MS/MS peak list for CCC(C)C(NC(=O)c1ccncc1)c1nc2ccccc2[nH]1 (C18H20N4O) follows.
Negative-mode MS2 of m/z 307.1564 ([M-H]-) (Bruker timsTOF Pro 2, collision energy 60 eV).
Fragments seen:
mz,intensity
78.036,56
117.046,999
130.055,27
142.040,30
144.057,257
155.061,26
170.084,30
185.108,29
